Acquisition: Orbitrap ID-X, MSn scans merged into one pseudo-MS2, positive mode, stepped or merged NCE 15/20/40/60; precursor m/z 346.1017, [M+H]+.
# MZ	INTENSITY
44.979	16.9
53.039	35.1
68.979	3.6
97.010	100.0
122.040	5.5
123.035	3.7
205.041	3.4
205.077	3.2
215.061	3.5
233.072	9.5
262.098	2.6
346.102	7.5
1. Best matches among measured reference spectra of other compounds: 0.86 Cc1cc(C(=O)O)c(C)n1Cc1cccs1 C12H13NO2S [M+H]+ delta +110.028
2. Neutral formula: C17H16FN3O2S
3. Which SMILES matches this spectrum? CCOc1cn(-c2ccc(F)cc2)nc1C(=O)NCc1cccs1
